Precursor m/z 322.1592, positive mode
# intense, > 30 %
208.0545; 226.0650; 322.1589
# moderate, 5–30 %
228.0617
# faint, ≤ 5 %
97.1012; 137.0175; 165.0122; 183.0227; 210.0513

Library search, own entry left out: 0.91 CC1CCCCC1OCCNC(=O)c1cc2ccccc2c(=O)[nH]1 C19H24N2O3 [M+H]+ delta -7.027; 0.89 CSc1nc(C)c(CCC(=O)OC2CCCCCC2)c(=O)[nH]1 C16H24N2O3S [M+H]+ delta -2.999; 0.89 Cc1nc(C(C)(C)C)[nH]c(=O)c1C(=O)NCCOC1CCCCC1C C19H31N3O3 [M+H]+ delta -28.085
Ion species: [M+H]+
Possible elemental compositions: C16H20F5N (+1.0 ppm), C16H23N3O2S (+2.6 ppm), C14H28NO3PS (-2.6 ppm), C9H20FN9OS (+7.4 ppm), C8H22ClF2N7O2 (+8.6 ppm); 33 CHNOPSFCl formulas within 10 ppm
Based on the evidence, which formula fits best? C16H23N3O2S
Annotate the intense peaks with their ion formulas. 226.0650 C9H12N3O2S+, 208.0545 C9H10N3OS+
Structure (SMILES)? CC1CCCCC1OCCNC(=O)Cc1cn2ccsc2n1
MS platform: Bruker timsTOF Pro 2
Collision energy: 20 eV
Collision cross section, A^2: 185.0
